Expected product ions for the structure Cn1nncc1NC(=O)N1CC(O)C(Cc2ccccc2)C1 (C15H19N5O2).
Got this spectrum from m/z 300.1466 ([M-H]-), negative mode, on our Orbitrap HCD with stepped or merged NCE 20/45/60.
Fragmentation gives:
300.1478/999
97.0518/270
55.0298/91
84.0088/86
83.0248/55
41.9982/28
154.0623/26
282.1372/24
257.1181/24
91.0551/22
